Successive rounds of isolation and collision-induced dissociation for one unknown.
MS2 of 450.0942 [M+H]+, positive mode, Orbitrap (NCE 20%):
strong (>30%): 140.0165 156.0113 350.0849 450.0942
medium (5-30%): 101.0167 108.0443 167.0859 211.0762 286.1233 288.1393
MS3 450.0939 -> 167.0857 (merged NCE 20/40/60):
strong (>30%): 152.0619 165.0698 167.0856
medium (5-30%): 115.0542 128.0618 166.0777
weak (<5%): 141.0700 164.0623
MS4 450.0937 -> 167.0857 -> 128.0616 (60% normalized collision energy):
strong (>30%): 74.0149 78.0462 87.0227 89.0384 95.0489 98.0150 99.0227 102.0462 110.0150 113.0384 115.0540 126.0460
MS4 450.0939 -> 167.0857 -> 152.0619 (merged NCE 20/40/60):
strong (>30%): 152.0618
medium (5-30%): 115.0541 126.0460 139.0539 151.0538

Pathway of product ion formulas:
C23H20N3O3S2+ -(C10H9N3O3S2)-> C13H11+ -(C3H3)-> C10H8+
C23H20N3O3S2+ -(C10H9N3O3S2)-> C13H11+ -(CH3)-> C12H8+
Formula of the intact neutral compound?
C23H19N3O3S2
Annotated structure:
c1(S(=O)(=O)Nc2nccs2)ccc(NC(=O)C(c2ccccc2)c2ccccc2)cc1
